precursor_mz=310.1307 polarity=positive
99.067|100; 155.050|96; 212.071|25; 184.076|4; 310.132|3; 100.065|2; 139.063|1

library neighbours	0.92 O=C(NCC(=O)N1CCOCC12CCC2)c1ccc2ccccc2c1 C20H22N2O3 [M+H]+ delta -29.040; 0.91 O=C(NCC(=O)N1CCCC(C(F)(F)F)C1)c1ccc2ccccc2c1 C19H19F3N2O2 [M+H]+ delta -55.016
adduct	[M+H]+
formula	C16H15N5O2
precursor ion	C16H16N5O2+
fragments	212.071 C13H10NO2+; 184.076 C12H10NO+; 155.050 C11H7O+; 99.067 C3H7N4+
smiles	Cc1nc(NC(=O)CNC(=O)c2ccc3ccccc3c2)n[nH]1
instrument	Bruker timsTOF Pro 2
collision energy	20 eV
